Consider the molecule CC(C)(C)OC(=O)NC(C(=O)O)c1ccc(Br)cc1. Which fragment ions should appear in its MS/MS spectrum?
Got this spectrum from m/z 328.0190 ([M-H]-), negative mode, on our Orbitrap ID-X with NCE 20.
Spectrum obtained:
idx	M/Z	Intensity	assignment
1	41.9980	7	CNO-
2	78.9182	100	Br-
3	111.9159	3
4	179.9446	5	C7H3BrN-
5	181.9602	5	C7H5BrN-
6	209.9550	31	C8H5BrNO-
7	241.9449	4	C8H5BrNO3-
8	284.0281	11	C12H15BrNO2-
